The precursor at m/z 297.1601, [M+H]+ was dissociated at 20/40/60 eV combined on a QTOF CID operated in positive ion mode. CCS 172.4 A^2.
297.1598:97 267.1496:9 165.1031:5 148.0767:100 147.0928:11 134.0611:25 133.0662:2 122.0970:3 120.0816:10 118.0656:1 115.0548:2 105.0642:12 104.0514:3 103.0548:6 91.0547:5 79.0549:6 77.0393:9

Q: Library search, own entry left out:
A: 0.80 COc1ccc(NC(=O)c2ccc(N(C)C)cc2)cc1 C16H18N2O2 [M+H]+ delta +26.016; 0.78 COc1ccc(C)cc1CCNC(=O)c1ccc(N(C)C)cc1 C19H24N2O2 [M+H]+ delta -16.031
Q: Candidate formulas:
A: C18H20N2O2 (+1.2 ppm), C15H21FN2O3 (-2.7 ppm), C8H21FN8OS (-5.0 ppm), C17H25ClO2 (-5.0 ppm); 24 CHNOPSFCl formulas within 10 ppm
Q: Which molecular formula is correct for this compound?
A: C18H20N2O2
Q: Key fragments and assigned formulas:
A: 267.1496 C17H19N2O+, 148.0767 C9H10NO+, 147.0928 C9H11N2+, 134.0611 C8H8NO+, 120.0816 C8H10N+, 103.0548 C8H7+, 79.0549 C6H7+, 77.0393 C6H5+
Q: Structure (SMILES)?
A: c1cccc(C2(NC(=O)c3ccc(N(C)C)cc3)COC2)c1
